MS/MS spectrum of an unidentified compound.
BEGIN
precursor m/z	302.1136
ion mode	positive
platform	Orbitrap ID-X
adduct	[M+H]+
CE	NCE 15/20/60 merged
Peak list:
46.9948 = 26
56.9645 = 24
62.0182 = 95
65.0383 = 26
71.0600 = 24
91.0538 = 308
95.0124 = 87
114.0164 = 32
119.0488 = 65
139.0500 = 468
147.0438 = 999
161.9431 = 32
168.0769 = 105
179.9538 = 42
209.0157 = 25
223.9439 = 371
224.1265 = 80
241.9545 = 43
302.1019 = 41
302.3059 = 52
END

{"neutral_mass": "301.1063", "precursor_ion": "C15H16N3O4+", "fragments": "147.0438 C9H7O2+; 139.0500 C6H7N2O2+; 91.0538 C7H7+", "formula": "C15H15N3O4", "rdbe": "10", "groups": "amide; methoxy; furan; pyrazole", "smiles": "COc1nn(C)cc1C(=O)NCc1ccc(-c2ccco2)o1"}
